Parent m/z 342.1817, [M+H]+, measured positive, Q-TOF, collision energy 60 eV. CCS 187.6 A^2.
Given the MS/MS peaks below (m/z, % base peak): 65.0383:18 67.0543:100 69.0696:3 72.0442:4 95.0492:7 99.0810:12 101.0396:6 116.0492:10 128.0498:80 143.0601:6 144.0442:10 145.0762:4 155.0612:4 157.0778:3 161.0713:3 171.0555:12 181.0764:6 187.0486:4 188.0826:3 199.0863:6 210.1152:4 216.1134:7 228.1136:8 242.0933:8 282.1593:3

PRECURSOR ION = C19H24N3O3+
FRAGMENTS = 171.0555 C10H7N2O+; 128.0498 C9H6N+; 99.0810 C6H11O+; 67.0543 C5H7+; 65.0383 C5H5+
FORMULA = C19H23N3O3
RDBE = 10
GROUPS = amide, methoxy, benzene ring, pyridine
SMILES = CCNC(=O)c1cc(NC(=O)C2(COC)CCC2)nc2ccccc12
